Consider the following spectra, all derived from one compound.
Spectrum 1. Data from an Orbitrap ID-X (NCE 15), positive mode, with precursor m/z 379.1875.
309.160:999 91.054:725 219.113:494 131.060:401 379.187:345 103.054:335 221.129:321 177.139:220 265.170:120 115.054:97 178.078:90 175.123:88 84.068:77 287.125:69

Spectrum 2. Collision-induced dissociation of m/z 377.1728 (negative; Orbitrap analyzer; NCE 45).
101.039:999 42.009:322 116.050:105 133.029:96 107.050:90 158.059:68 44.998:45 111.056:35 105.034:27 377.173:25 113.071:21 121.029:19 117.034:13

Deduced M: 378.1802 from 379.1875 as [M+H]+; 378.1801 from 377.1728 as [M-H]-.
Question: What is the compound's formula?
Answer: C20H22N6O2
Question: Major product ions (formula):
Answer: from the [M+H]+ precursor, 309.160 C19H21N2O2+; 221.129 C12H17N2O2+; 219.113 C12H15N2O2+; 103.054 C8H7+; 91.054 C7H7+
Question: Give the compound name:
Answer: Benzyl 4-(phenyl(1H-tetrazol-5-yl)methyl)piperazine-1-carboxylate
Question: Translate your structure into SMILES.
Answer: C1CN(C(c2ccccc2)c2nn[nH]n2)CCN1C(=O)OCc1ccccc1
